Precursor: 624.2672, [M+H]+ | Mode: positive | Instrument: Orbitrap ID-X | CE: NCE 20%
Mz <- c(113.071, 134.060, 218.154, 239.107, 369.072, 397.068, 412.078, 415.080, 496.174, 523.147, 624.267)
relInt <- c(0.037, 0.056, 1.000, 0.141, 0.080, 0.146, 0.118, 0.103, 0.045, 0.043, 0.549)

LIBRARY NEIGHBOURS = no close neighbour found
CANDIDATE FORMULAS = C32H41N5O4S2 (-0.1 ppm), C24H34F5N9O5 (-0.6 ppm), C31H38ClN7O5 (-3.8 ppm), C25H42ClN5O11 (+4.8 ppm); 293 CHNOPSFCl formulas within 5 ppm
FORMULA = C32H41N5O4S2
FRAGMENTS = 523.147 C26H27N4O4S2+, 412.078 C20H18N3O3S2+, 369.072 C19H17N2O2S2+, 218.154 C14H20NO+, 134.060 C8H8NO+, 113.071 C5H9N2O+
CLASS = Benzenoids > Benzene and substituted derivatives > Toluenes
SMILES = COc1cc(C)c(Sc2cnc(NC(=O)c3ccc(CNC(C)C(C)(C)C)cc3)s2)cc1C(=O)N1CCN(C(C)=O)CC1
